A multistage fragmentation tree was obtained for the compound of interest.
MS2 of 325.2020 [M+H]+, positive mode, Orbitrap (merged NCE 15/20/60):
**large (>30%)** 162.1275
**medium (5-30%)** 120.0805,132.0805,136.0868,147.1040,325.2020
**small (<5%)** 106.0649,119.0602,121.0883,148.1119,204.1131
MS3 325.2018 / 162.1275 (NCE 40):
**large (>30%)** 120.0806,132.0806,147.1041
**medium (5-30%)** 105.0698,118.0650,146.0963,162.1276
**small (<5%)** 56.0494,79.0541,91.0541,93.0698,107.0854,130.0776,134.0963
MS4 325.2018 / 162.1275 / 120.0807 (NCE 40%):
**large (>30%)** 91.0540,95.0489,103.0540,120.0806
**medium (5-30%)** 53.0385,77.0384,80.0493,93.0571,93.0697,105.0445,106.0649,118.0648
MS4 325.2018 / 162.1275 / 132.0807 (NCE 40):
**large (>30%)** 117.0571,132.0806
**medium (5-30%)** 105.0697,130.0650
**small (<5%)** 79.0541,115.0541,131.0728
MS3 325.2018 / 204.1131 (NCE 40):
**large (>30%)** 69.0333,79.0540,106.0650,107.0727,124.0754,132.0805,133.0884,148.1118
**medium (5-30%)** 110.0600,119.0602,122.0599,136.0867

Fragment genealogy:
C19H25N4O+, minus C8H9N3O gives C11H16N+, minus C3H6 gives C8H10N+
C19H25N4O+, minus C8H9N3O gives C11H16N+, minus C2H6 gives C9H10N+
C19H25N4O+, minus C8H11N gives C11H14N3O+
1. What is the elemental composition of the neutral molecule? C19H24N4O
2. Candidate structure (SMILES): CCC(Nc1ccc(C)cc1C)C(=O)NN=Cc1cccc(C)n1
